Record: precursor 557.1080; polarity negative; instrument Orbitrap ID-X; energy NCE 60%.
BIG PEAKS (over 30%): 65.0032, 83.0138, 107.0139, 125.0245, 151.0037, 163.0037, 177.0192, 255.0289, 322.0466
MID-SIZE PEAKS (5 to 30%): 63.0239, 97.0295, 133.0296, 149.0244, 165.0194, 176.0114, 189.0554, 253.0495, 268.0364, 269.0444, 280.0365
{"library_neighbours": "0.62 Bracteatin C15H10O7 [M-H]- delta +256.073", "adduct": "[M-H]-", "formula": "C30H22O11", "precursor_ion": "C30H21O11-", "fragments": "255.0289 C14H7O5-; 177.0192 C9H5O4-; 163.0037 C8H3O4-; 151.0037 C7H3O4-; 107.0139 C6H3O2-", "class": "Phenylpropanoids and polyketides / 2-arylbenzofuran flavonoids", "groups": "ketone, phenol, alcohol, benzene ring", "smiles": "O=C1c2c(O)cc(O)cc2OC12c1c(cc(O)c3c1OC(c1ccc(O)cc1)C(O)C3)OC2(O)c1ccc(O)cc1"}
